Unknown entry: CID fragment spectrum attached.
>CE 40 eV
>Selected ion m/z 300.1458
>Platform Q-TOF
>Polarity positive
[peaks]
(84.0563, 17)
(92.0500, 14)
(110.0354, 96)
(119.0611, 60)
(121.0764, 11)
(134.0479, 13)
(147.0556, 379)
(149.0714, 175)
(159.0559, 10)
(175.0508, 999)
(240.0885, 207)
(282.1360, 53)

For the [M+H]+ case the neutral comes to 300.1458 - 1.0073 = 299.1385 Da.
Entry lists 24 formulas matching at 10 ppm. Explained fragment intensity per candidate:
C7H19ClFN9O 0.0 ppm, 94%
C15H17N5O2 +1.0 ppm, 100%
C10H18ClN9 +3.9 ppm, 97%
Fragments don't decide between C15H17N5O2 and C10H18ClN9 here. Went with C15H17N5O2 (+1.0 ppm, RDBE 10).
Consistent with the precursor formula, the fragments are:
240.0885 C12H10N5O+, loss of C3H8O
175.0508 C9H7N2O2+, loss of C6H11N3
149.0714 C8H9N2O+, loss of C7H9N3O
147.0556 C8H7N2O+, loss of C7H11N3O
110.0354 C4H4N3O+, loss of C11H14N2O
ID: CC(C)n1ccc(NC(=O)c2ccc3[nH]c(=O)n(C)c3c2)n1  FORMULA: C15H17N5O2
